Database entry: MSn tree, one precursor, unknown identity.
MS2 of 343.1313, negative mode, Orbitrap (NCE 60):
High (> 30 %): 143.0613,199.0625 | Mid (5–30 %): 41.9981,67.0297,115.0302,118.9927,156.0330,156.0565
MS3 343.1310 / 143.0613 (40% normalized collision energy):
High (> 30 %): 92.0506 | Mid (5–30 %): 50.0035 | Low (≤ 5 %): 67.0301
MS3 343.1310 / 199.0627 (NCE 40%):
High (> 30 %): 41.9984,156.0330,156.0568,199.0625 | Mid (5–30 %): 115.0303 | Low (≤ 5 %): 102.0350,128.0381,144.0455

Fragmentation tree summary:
C19H15N6O-, minus C10H8N4O gives C9H7N2-
C19H15N6O-, minus C9H8N2 gives C10H7N4O-
Anyone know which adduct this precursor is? [M-H]-. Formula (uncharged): C19H16N6O. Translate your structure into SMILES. Cc1nc(-c2cccc(NC(=O)c3ccc(-n4ccnc4)cc3)c2)n[nH]1.
